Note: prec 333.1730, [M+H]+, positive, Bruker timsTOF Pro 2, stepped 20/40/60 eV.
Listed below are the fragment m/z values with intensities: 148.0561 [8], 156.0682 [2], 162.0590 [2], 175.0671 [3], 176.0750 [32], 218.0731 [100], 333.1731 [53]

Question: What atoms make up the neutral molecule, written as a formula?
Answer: C17H21FN4O2
Question: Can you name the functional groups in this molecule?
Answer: methoxy, urea, benzene ring, piperidine, imidazole, aryl fluoride
Question: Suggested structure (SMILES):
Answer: COC1CCCN(C(=O)NCc2ccc(-n3ccnc3)c(F)c2)C1
Question: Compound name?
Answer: N-{[3-fluoro-4-(1H-imidazol-1-yl)phenyl]methyl}-3-methoxypiperidine-1-carboxamide
